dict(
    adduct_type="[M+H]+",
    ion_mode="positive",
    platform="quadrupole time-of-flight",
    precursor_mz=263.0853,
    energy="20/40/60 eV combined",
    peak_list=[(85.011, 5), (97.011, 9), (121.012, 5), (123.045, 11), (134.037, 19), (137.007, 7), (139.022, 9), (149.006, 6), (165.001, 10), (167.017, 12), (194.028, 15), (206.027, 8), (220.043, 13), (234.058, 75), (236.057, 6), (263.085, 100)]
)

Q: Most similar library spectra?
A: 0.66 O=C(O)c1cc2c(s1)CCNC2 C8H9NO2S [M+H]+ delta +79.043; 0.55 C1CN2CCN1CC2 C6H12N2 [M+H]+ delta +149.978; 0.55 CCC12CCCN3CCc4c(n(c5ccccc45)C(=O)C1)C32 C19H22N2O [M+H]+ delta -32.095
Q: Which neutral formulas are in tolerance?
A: C11H8F2N6 (+0.7 ppm), C13H14N2O2S (+1.6 ppm), C18H11FO (-5.2 ppm); 31 CHNOPSFCl formulas within 10 ppm
Q: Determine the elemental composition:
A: C13H14N2O2S
Q: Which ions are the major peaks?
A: 234.058 C12H12NO2S+, 220.043 C11H10NO2S+, 206.027 C10H8NO2S+, 194.028 C9H8NO2S+, 121.012 C7H5S+
Q: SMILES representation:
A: N1CCC(c2nc(-c3ccc(O)cc3O)cs2)C1
